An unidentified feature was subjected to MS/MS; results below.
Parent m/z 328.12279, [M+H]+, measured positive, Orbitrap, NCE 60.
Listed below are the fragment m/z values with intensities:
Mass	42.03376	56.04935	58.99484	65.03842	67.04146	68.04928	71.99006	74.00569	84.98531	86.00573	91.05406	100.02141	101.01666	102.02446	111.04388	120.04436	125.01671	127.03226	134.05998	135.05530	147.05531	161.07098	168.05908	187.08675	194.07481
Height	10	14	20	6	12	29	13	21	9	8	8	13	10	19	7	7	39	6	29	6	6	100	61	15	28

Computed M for [M+H]+: 328.12279 - 1.0073 = 327.1155
Searched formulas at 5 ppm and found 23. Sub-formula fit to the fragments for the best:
C16H17N5OS +0.4 ppm, 99%
C8H19ClFN9S -0.5 ppm, 99%
C13H18FN5O2S -3.1 ppm, 100%
C14H22N3O2PS -4.6 ppm, 100%
Result: C16H17N5OS (+0.4 ppm, RDBE 11). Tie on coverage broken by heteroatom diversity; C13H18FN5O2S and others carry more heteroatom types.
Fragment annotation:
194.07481 C9H12N3S+, loss of C7H6N2O
187.08675 C11H11N2O+, loss of C5H7N3S
168.05908 C7H10N3S+, loss of C9H8N2O
161.07098 C9H9N2O+, loss of C7H9N3S
125.01671 C5H5N2S+, loss of C11H13N3O
68.04928 C4H6N+, loss of C12H12N4OS
67.04146 C4H5N+, loss of C12H13N4OS
56.04935 C3H6N+, loss of C13H12N4OS
42.03376 C2H4N+, loss of C14H14N4OS
Structural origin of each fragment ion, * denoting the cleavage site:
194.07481 *CCN(CC*)c1nnc(C2CC2)s1
187.08675 *CCN(CC*)c1nc2ccccc2o1
125.01671 *c1nnc(C2CC2)s1
All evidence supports C16H17N5OS with the connectivity c1ccc2oc(N3CCN(c4nnc(C5CC5)s4)CC3)nc2c1.
